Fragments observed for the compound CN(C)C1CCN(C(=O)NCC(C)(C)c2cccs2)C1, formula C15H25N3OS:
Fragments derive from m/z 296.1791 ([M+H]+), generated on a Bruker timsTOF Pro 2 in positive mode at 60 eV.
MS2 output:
strong (>30%): 97.011 98.097 113.072
medium (5-30%): 68.051 70.066 83.074 87.093
weak (<5%): 71.074 78.035 82.066 83.061 85.077 96.045 98.048 110.991 111.027 141.103
